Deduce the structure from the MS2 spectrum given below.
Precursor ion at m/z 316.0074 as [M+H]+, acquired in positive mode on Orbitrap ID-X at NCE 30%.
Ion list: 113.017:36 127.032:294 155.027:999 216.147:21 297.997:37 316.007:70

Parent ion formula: C12H12Cl2N3OS+
Formula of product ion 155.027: C6H7N2OS+
Formula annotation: C12H11Cl2N3OS
How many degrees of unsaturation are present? 8
Functional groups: amide, thioether, benzene ring, imidazole, aryl chloride
Top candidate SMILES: Cn1ccnc1SCC(=O)Nc1cc(Cl)cc(Cl)c1
